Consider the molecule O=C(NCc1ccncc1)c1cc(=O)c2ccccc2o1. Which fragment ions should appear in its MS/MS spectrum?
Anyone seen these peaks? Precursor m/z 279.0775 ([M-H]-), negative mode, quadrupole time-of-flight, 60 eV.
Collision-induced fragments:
77.040 24 C6H5-
78.036 13 C5H4N-
89.039 3
91.020 3
101.039 71 C8H5-
117.034 23 C8H5O-
145.029 100 C9H5O2-
